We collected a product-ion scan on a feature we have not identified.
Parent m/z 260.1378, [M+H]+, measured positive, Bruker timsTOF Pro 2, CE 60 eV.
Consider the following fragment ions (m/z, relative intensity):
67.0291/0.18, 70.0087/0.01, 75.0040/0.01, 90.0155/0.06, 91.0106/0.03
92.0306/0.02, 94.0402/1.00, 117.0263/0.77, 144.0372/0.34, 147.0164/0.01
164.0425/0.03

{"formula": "C12H16F3N3", "smiles": "FC(F)(F)c1ccnc(NC2CCCCCC2)n1"}
